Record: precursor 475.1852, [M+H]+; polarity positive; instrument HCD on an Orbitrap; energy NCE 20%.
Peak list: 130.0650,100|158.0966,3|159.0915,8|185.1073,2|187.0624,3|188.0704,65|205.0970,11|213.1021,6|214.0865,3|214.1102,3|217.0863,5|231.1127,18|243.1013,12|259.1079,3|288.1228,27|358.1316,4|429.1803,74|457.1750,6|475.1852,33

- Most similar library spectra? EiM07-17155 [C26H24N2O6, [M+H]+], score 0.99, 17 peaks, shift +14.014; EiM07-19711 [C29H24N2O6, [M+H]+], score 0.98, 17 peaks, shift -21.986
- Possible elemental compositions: C20H36Cl2O8 (-1.7 ppm), C18H36FN2O5PS2 (-1.7 ppm), C27H26N2O6 (-2.5 ppm); 140 CHNOPSFCl formulas within 5 ppm
- Formula: C27H26N2O6
- Assign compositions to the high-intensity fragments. 429.1803 C26H25N2O4+; 188.0704 C11H10NO2+; 130.0650 C9H8N+
- Can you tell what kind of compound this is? Organic acids and derivatives > Carboxylic acids and derivatives
- Substructures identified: carboxylic acid; amide; benzene ring; indole
- Structure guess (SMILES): CC(Oc1ccc2c3c(c(=O)oc2c1)CCCC3)C(=O)NC(Cc1c[nH]c2ccccc12)C(=O)O
